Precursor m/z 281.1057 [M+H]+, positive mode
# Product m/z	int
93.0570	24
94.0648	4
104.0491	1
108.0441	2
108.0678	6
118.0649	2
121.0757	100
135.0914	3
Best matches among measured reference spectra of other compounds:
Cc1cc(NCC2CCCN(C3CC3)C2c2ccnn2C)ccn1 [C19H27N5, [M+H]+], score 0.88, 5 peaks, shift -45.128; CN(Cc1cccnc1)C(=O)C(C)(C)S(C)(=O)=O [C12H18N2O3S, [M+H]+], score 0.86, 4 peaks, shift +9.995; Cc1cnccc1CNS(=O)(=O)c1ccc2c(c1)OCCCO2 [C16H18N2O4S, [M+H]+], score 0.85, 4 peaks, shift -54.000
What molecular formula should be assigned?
C12H16N4O2S
Peak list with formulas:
135.0914 C8H11N2+; 121.0757 C7H9N2+; 108.0678 C6H8N2+; 94.0648 C6H8N+; 93.0570 C6H7N+
Present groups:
sulfonamide; pyridine; pyrazole
What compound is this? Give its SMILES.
CCN(c1cccnc1C)S(=O)(=O)c1ccnn1C
MS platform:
Orbitrap ID-X
Energy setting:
60% (normalized)
